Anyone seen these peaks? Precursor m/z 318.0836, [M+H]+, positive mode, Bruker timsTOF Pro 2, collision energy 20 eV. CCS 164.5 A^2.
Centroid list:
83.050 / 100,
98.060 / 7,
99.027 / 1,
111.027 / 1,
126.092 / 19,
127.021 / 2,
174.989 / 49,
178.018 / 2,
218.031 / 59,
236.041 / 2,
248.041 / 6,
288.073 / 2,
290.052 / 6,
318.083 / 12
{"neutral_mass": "317.0756", "formula": "C13H19NO4S2", "groups": "sulfonamide; morpholine; thiophene", "smiles": "CCc1ccc(S(=O)(=O)N2CCOCC23CCOC3)s1"}
